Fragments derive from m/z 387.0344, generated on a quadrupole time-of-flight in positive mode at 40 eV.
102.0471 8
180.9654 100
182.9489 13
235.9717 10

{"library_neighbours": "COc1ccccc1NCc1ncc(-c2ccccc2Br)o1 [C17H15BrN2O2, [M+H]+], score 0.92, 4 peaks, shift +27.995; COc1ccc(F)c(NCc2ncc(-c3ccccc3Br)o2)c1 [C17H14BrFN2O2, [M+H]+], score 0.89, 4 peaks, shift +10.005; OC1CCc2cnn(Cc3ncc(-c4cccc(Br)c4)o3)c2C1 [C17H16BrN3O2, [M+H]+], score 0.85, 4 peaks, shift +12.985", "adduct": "[M+H]+", "formula": "C18H15BrN2O3", "precursor_ion": "C18H16BrN2O3+", "smiles": "c1cccc(-c2cnc(CNc3cccc(C(=O)OC)c3)o2)c1Br"}
